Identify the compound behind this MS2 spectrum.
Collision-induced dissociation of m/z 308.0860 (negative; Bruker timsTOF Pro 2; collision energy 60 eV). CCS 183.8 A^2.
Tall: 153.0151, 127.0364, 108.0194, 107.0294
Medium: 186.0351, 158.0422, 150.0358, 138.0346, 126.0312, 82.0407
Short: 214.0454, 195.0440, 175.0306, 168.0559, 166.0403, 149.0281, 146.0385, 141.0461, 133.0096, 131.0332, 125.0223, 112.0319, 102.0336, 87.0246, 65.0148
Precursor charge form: [M-H]-. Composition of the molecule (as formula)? C14H13F2N3O3. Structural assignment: CCOC(=O)c1cc(NC(=O)Cc2cccc(F)c2F)[nH]n1.
